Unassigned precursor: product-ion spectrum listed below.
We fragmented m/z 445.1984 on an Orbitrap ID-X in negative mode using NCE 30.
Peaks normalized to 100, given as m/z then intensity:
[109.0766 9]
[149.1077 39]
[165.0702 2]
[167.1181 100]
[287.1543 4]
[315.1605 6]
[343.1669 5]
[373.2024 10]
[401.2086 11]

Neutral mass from [M-H]-: 445.1984 + 1.0073 = 446.2057 Da.
87 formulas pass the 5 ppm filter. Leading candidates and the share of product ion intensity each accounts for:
C18H27N10O2P +0.2 ppm, 89%
C20H30F3N4O2P -0.4 ppm, 89%
C16H30N8O5S -0.7 ppm, 87%
C16H27F5N6O3 -1.8 ppm, 93%
C24H26N6O3 -2.2 ppm, 100%
The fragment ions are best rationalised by C24H26N6O3 (delta -2.2 ppm, RDBE 15).
Working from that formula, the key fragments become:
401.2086 C23H25N6O-, loss of carbon dioxide (CO2)
343.1669 C20H19N6-, loss of C4H6O3
167.1181 C9H15N2O-, loss of C15H10N4O2
149.1077 C9H13N2-, loss of C15H12N4O3
109.0766 C6H9N2-, loss of C18H16N4O3
Cleaved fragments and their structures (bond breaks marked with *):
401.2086 *c1c(C(C)(C)O)nc(CCC)n1Cc1ccc(-c2ccccc2-c2nn[nH]n2)cc1
343.1669 *c1nc(CCC)n(Cc2ccc(-c3ccccc3-c3nn[nH]n3)cc2)c1*
167.1181 *c1c(C(C)(C)O)nc(CCC)n1*
The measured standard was Olmesartan (C24H26N6O3), SMILES CCCc1nc(C(C)(C)O)c(C(=O)O)n1Cc1ccc(-c2ccccc2-c2nn[nH]n2)cc1.
To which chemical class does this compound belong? Biphenyls and derivatives
